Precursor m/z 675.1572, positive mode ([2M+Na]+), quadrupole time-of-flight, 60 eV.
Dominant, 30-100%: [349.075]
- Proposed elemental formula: C16H14N4O2S
